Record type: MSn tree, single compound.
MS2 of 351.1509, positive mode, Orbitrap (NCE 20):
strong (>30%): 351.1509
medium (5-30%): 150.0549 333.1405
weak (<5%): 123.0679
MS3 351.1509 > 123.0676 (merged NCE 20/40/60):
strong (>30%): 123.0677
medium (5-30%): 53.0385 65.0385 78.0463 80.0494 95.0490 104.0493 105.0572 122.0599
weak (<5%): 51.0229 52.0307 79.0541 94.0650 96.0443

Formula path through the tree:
C18H21F2N2O3+ -(C11H12F2NO2)-> C7H9NO+
1. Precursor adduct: [M+H]+
2. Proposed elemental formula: C18H20F2N2O3
3. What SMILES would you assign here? CCc1cc(C(=O)NC(CC)C(O)c2c(F)cccc2F)cc(=O)[nH]1
